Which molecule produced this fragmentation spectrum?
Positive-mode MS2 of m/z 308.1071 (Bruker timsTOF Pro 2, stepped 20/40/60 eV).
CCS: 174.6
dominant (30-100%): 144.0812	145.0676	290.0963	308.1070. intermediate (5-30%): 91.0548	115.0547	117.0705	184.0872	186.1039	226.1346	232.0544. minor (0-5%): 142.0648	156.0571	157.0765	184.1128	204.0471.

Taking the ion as [M+H]+, the neutral mass is 308.1071 - 1.0073 = 307.0998 Da.
At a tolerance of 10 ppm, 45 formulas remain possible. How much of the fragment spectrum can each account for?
C9H12F3N7O2 -2.1 ppm, 98%
C14H17N3O3S +2.5 ppm, 100%
C8H18N7O2PS +5.8 ppm, 98%
The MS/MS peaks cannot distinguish C14H17N3O3S from C9H12F3N7O2. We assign C14H17N3O3S (+2.5 ppm error, RDBE 8).
Interpretation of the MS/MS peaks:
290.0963 C14H16N3O2S+, loss of water (H2O)
232.0544 C11H10N3OS+, loss of C3H8O2
186.1039 C11H12N3+, loss of C3H6O3S
184.0872 C11H10N3+, loss of C3H8O3S
117.0705 C9H9+, loss of C5H9N3O3S
115.0547 C9H7+, loss of C5H11N3O3S
91.0548 C7H7+, loss of C7H11N3O3S; benzyl/tropylium
The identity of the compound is O=S(=O)(CCCO)c1nc(-c2ccc3c(c2)CCC3)n[nH]1, formula C14H17N3O3S.
